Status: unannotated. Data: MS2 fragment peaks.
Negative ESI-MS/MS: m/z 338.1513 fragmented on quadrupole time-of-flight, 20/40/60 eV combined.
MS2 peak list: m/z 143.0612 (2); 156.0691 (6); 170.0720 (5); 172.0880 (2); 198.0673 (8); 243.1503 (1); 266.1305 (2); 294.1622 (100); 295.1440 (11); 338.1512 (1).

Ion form [M-H]-; neutral M computed as 338.1513 + 1.0073 = 339.1586.
There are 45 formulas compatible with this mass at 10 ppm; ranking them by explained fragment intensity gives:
C19H21N3O3 +0.8 ppm, 100%
C13H22N7O2P +3.9 ppm, 100%
C17H26NO4P -4.0 ppm, 100%
C12H18FN9O2 +5.4 ppm, 100%
Rather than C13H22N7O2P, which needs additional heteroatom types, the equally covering C19H21N3O3 is selected (+0.8 ppm, RDBE 11).
Diagnostic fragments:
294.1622 C18H20N3O-, loss of carbon dioxide (CO2)
198.0673 C11H8N3O-, loss of C8H12O2
170.0720 C10H8N3-, loss of C9H12O3
156.0691 C10H8N2-, loss of C9H12NO3
Cleavage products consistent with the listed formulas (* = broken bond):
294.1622 *c1ccn(-c2cccc(CNC(=O)CC3=CCCCC3)c2)n1
170.0720 *NCc1cccc(-n2ccc(*)n2)c1
156.0691 *Cc1cccc(-n2ccc(*)n2)c1
Output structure O=C(CC1=CCCCC1)NCc1cccc(-n2ccc(C(=O)O)n2)c1, formula C19H21N3O3.
